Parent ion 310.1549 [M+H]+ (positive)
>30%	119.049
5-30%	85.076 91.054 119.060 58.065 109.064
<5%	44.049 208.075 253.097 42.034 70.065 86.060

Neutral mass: 309.1477. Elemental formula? C18H19N3O2. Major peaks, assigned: 119.060 C7H7N2+; 91.054 C7H7+; 85.076 C4H9N2+; 58.065 C3H8N+; 44.049 C2H6N+. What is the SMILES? Cc1ccc(-c2cc(N3CCN(C)CC3)c(C#N)c(=O)o2)cc1. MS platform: Orbitrap ID-X. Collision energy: NCE 60.
